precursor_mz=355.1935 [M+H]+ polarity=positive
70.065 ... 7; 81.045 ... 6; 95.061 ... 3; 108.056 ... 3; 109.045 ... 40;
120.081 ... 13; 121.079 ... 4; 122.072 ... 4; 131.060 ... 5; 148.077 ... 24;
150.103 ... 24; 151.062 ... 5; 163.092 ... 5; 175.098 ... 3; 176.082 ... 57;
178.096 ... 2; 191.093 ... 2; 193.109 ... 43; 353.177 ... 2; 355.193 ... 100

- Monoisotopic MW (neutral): 354.1856
- Anyone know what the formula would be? C20H23FN4O
- Which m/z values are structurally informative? 109.045 = fluorobenzyl, 70.065 = pyrrolinium (proline/pyrrolidine immonium)
- Index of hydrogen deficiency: 11
- Substructures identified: amide, benzene ring, pyrrolidine, aryl fluoride
- Write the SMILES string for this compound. O=C(NC1CCC(c2ccc(F)cc2)C1)c1ccc(N2CCCC2)nn1
- Which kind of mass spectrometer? Bruker timsTOF Pro 2
- CE: 40 eV
- CCS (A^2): 184.1
